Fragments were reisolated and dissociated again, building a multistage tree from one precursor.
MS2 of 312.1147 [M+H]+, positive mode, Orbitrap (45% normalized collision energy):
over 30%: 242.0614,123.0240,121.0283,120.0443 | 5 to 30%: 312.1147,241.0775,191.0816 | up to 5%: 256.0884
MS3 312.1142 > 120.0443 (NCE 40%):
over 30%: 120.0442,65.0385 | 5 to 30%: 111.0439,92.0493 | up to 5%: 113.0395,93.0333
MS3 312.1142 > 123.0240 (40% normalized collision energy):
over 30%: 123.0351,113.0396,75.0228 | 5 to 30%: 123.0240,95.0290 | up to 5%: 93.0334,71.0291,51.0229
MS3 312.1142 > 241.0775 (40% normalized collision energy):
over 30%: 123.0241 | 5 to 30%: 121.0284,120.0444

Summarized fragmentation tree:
C17H15FN3O2+ -(C10H9FN2O)-> C7H6NO+
C17H15FN3O2+ -(C10H11N3O)-> C7H4FO+
What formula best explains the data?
C17H14FN3O2
Annotation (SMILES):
CCc1nnc(-c2ccc(NC(=O)c3ccc(F)cc3)cc2)o1
